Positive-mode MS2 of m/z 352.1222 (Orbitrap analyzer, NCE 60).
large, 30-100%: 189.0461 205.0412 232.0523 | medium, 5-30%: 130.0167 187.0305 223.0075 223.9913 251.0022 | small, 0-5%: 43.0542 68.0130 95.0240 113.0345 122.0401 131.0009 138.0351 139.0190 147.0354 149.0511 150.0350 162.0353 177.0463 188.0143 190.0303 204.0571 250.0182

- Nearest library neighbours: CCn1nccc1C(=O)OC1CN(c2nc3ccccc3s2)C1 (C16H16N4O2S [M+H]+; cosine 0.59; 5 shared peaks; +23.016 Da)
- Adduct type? [M+H]+
- Formula: C17H19ClFN3O2
- Which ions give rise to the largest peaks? 251.0022 C11H5ClFN2O2+, 223.0075 C10H5ClFN2O+, 189.0461 C10H6FN2O+
- Annotated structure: CC(C)N(C(=O)c1cc(F)ccc1Oc1cncnc1Cl)C(C)C
